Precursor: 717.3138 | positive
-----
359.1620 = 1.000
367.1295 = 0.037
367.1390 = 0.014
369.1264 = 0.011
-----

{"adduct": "[2M+H]+", "neutral_mass": "358.1529", "formula": "C19H22N2O5", "fragments": "359.1620 C19H23N2O5+", "instrument": "Bruker timsTOF Pro 2", "collision_energy": "20 eV", "ccs": "267.1"}
